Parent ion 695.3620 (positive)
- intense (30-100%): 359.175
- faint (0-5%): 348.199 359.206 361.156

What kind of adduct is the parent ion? [2M+Na]+
Top-ranked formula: C18H25FN2O3
Instrument: Bruker timsTOF Pro 2
Which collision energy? 20 eV
CCS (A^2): 266.7
